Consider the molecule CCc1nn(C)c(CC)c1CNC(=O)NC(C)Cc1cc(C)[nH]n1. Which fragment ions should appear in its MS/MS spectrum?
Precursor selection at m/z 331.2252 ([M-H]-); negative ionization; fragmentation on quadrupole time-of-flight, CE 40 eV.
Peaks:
Mz: 138.1035; rel: 100; annotation: C7H12N3-
Mz: 95.0621; rel: 95; annotation: C5H7N2-
Mz: 121.0766; rel: 7; annotation: C7H9N2-
Collision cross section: 184.9
